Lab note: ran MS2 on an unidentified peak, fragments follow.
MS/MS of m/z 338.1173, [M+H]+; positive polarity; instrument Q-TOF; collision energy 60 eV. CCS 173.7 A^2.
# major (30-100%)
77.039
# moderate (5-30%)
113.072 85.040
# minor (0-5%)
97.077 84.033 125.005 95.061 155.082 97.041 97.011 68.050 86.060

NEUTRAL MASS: 337.1096
FORMULA: C15H19N3O4S
RDBE: 8
SMILES: CCn1cc(OC2CN(S(=O)(=O)c3ccccc3)CC2O)cn1
